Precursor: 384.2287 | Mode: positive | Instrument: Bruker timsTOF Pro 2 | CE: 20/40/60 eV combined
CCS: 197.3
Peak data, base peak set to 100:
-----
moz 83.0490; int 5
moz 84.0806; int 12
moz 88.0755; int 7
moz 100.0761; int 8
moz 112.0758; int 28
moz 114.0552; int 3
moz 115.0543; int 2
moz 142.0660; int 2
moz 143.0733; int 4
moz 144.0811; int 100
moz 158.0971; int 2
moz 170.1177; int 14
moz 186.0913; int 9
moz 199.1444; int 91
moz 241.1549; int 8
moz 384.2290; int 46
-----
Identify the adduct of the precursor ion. [M+H]+. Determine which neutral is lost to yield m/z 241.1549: C10H9N. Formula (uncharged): C22H29N3O3. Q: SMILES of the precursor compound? Cc1ccc2[nH]cc(CCC(=O)N3CC(C)C(C(=O)N4CCOCC4)C3)c2c1.
